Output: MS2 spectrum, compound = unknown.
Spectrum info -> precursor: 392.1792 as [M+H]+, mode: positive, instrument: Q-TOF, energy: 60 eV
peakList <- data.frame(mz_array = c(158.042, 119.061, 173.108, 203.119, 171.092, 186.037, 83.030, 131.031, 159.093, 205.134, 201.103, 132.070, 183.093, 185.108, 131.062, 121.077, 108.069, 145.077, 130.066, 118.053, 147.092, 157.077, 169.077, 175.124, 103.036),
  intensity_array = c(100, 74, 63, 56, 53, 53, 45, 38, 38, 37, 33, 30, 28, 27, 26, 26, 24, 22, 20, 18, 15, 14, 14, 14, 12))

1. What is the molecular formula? C20H23F2N3O3
2. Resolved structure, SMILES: O=C(Nc1ccccc1N1CCC(CO)CC1)c1ccnc(OCC(F)F)c1
3. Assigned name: 2-(2,2-difluoroethoxy)-N-{2-[4-(hydroxymethyl)piperidin-1-yl]phenyl}pyridine-4-carboxamide
